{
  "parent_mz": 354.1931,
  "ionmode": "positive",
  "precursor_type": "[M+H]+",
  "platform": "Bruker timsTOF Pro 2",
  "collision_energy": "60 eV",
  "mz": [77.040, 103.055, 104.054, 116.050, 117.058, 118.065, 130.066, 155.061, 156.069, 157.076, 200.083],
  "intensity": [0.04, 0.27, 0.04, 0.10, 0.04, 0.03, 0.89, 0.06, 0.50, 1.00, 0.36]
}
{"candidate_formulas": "C19H23N5O2 (+1.8 ppm), C17H28N3O3P (-2.8 ppm), C18H27NO6 (+5.6 ppm), C14H29FN3O4P (-6.1 ppm), C16H29F2NO3S (+6.2 ppm); 35 CHNOPSFCl formulas within 10 ppm", "formula": "C19H23N5O2", "fragments": "200.083 C11H10N3O+; 157.076 C10H9N2+; 156.069 C10H8N2+; 155.061 C10H7N2+; 118.065 C8H8N+; 117.058 C8H7N+; 116.050 C8H6N+; 77.040 C6H5+", "diagnostic_ions": "77.040 = phenyl", "smiles": "O=C(NCc1ccccc1-n1ccnc1)NCC1CC(=O)N(C2CC2)C1"}
